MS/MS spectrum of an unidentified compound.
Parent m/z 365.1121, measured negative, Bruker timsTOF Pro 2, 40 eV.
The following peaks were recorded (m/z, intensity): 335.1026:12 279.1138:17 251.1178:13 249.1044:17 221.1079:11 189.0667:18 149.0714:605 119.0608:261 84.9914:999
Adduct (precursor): [M-H]-
Determine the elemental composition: C18H17F3N2O3
Any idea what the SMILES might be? O=C(CCc1ccccc1OC(F)(F)F)Nc1cnc2c(c1)COCC2
